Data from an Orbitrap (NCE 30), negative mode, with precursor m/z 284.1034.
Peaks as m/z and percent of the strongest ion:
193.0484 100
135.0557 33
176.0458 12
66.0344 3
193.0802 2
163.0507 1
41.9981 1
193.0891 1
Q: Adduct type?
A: [M-H]-
Q: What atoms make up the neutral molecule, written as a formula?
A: C15H15N3O3
Q: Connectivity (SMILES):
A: O=C(NOCc1ccccc1)c1cnc(C2CC2)[nH]c1=O
